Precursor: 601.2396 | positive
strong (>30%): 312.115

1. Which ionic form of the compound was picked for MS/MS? [2M+Na]+
2. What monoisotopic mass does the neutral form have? 289.1249
3. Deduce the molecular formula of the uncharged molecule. C15H19N3OS
4. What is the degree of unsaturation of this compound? 8
5. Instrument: Bruker timsTOF Pro 2
6. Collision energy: stepped 20/40/60 eV
7. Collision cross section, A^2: 223.4
